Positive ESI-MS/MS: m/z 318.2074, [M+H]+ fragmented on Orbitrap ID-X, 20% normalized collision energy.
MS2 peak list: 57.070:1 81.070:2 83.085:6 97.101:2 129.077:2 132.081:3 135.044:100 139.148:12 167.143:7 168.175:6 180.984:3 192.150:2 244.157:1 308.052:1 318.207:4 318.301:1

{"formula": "C19H27NO3", "smiles": "CCCCC1CCC(C(=O)NCc2ccc3c(c2)OCO3)CC1", "name": "N-(1,3-benzodioxol-5-ylmethyl)-4-butylcyclohexanecarboxamide"}
